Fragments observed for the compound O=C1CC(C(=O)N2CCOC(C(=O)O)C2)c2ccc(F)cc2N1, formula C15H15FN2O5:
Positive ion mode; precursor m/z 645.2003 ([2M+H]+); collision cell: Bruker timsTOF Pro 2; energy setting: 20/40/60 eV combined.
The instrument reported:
86.0602|37
132.0665|197
164.0510|599
277.0985|93
323.1043|999
645.2004|28
Ion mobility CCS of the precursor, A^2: 227.7
